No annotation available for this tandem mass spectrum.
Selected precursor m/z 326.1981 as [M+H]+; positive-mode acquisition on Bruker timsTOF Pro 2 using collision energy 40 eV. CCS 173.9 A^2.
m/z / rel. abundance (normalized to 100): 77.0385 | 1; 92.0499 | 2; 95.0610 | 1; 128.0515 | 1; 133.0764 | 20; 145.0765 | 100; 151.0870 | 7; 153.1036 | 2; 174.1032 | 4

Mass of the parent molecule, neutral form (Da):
325.1903
Proposed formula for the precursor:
C18H24N5O+
Interpreted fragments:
174.1032 C10H12N3+, 151.0870 C8H11N2O+, 145.0765 C9H9N2+, 133.0764 C8H9N2+
Interpret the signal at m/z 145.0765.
C9H9N2+
m/z 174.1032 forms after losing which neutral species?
C8H12N2O
Give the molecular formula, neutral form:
C18H23N5O
Rings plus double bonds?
10
Q: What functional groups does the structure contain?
secondary amine; benzene ring; imidazole; pyrazole
In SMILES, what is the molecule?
Cn1nccc1C1OCCC1CNCc1nc2ccccc2n1C
What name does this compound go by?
[(1-methyl-1H-1,3-benzodiazol-2-yl)methyl]({[(2R,3S)-2-(1-methyl-1H-pyrazol-5-yl)oxolan-3-yl]methyl})amine
